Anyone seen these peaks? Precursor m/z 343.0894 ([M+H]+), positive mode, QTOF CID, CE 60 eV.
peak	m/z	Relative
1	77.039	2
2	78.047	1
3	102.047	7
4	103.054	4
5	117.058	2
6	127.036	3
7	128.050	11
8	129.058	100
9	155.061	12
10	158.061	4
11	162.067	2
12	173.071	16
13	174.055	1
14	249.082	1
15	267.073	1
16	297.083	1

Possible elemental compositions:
C18H12F2N2O3 (+1.5 ppm), C10H11FN8O5 (-4.4 ppm), C11H9F3N8O2 (+6.0 ppm), C12H20ClF5OS (-6.5 ppm); 104 CHNOPSFCl formulas within 10 ppm
Composition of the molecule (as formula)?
C18H12F2N2O3
Precursor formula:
C18H13F2N2O3+
Annotation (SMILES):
O=C(NC(C(=O)O)c1ccc(F)cc1F)c1ccc2ncccc2c1
Name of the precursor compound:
2-(2,4-difluorophenyl)-2-[(quinolin-6-yl)formamido]acetic acid
